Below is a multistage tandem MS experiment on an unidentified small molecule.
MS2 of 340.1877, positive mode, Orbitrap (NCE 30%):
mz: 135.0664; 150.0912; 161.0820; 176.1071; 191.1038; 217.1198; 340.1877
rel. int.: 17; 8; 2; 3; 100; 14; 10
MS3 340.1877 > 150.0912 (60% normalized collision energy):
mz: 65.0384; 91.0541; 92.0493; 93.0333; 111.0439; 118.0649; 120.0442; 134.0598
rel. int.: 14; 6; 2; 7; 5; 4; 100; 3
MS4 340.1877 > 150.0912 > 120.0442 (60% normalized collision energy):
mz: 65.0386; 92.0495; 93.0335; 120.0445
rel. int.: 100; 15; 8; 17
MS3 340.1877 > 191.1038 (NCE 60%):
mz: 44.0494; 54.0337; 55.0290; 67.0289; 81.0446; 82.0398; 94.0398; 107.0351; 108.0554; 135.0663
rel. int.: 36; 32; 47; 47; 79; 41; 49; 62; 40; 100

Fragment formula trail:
C17H22N7O+ -(C8H10N6)-> C9H12NO+ -(C2H6)-> C7H6NO+
C17H22N7O+ -(C9H11NO)-> C8H11N6+
Note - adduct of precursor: [M+H]+. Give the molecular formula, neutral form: C17H21N7O. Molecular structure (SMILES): CCn1nnc2c(N3CCN(c4ccccc4OC)CC3)ncnc21.
